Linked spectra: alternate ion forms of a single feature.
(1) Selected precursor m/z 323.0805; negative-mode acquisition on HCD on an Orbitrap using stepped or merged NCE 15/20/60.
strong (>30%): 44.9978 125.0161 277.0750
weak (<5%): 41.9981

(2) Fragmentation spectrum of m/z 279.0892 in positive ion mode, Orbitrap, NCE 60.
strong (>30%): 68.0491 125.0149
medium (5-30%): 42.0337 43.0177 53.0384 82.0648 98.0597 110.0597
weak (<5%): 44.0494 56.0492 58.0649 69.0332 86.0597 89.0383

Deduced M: 278.0823 from 323.0805 as [M+HCOO]-; 278.0819 from 279.0892 as [M+H]+.
Q: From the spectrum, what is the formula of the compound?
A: C14H15ClN2O2
Q: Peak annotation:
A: from the [M+HCOO]- precursor, 277.0750 C14H14ClN2O2-; 125.0161 C7H6Cl-; 41.9981 CNO-
Q: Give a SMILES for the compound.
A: O=C(Cc1cccc(Cl)c1)NCc1c(C)noc1C
